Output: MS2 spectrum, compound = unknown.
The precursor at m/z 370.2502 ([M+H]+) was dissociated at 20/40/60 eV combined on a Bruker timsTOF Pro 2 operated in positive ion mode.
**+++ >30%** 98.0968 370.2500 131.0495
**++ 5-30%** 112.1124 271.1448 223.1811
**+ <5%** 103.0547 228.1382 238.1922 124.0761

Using [M+H]+, the arithmetic 370.2502 - 1.0073 gives 369.2429 Da for M.
10 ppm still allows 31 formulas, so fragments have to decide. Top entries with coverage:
C22H31N3O2 +3.5 ppm, 98%
C12H29F2N9O2 +4.6 ppm, 75%
C15H28FN9O +7.7 ppm, 93%
Given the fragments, C22H31N3O2 is the most plausible formula (+3.5 ppm; RDBE 9).
Key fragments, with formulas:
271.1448 C16H19N2O2+, loss of C6H13N
223.1811 C13H23N2O+, loss of C9H9NO
131.0495 C9H7O+, loss of C13H25N3O
112.1124 C7H14N+, loss of C15H18N2O2
103.0547 C8H7+, loss of C14H25N3O2
98.0968 C6H12N+, loss of C16H20N2O2
Bond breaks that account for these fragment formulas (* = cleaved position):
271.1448 *CC1CCN(C(=O)NCc2coc3ccccc23)CC1
223.1811 *C(=O)N1CCC(CN2CCCCCC2)CC1
131.0495 *Cc1coc2ccccc12
112.1124 *CN1CCCCCC1
Solution: 4-[(azepan-1-yl)methyl]-N-[(1-benzofuran-3-yl)methyl]piperidine-1-carboxamide (C22H31N3O2), SMILES O=C(NCc1coc2ccccc12)N1CCC(CN2CCCCCC2)CC1.
